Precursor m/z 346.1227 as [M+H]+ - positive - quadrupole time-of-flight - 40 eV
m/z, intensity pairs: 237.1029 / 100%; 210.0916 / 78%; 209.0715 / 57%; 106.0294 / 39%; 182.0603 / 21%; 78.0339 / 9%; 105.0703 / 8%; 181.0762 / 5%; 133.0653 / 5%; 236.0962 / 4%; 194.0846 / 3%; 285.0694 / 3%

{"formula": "C17H19N3O3S", "name": "N,N-dimethyl-1-(pyridine-3-carbonyl)-1,2,3,4-tetrahydroquinoline-7-sulfonamide", "smiles": "CN(C)S(=O)(=O)c1ccc2c(c1)N(C(=O)c1cccnc1)CCC2"}
